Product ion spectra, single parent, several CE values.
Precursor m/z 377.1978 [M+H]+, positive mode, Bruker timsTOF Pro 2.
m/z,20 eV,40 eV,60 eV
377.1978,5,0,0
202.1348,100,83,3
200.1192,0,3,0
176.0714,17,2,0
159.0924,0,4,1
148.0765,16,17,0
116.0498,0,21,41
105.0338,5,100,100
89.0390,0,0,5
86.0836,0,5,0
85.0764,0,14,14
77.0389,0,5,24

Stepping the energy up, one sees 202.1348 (C12H16N3+) lose its lead to 105.0338 (C7H5O+).
fragments	202.1348 C12H16N3+, 176.0714 C10H10NO2+, 148.0765 C9H10NO+, 116.0498 C8H6N+, 105.0338 C7H5O+, 85.0764 C4H9N2+, 77.0389 C6H5+
formula	C22H24N4O2
smiles	CC(NC(=O)c1ccccc1)C(=O)N1CCN(Cc2ccc(C#N)cc2)CC1
